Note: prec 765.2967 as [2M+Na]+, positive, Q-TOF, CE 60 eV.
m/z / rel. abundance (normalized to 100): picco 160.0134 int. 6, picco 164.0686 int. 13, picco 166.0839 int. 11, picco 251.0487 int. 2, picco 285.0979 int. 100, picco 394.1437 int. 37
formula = C21H22FNO4
fragments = 166.0839 C7H13NNaO2+, 164.0686 C7H11NNaO2+, 160.0134 C7H5NaO3+
smiles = c1ccc(C(=O)OCC(=O)N2CCCCC2)c(OCc2ccc(F)cc2)c1
